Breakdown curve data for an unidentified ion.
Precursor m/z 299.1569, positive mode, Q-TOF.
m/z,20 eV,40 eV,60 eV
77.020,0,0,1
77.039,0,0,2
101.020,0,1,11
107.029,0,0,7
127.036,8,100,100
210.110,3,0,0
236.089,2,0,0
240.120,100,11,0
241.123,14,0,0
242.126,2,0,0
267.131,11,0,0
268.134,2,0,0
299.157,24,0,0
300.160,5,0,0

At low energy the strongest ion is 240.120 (C13H16F2NO+), but at high energy 127.036 (C7H5F2+) outgrows it.
Q: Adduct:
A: [M+H]+
Q: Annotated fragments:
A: 267.131 C14H17F2N2O+; 240.120 C13H16F2NO+; 127.036 C7H5F2+
Q: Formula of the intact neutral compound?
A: C15H20F2N2O2
Q: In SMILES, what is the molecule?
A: C1CN(Cc2ccc(F)c(F)c2)C(COC)(C(=O)NC)C1
Q: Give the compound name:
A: 1-[(3,4-difluorophenyl)methyl]-2-(methoxymethyl)-N-methylpyrrolidine-2-carboxamide
